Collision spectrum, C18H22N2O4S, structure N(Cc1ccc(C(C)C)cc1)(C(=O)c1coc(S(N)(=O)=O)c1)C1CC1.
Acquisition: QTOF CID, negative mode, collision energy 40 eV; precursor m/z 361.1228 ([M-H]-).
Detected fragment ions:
| m/z | rel. int. |
|---|---|
| 77.966 | 100 |
| 79.982 | 46 |
| 199.112 | 32 |
| 216.139 | 26 |
| 78.973 | 23 |
| 229.027 | 19 |
| 282.149 | 19 |
| 169.102 | 16 |
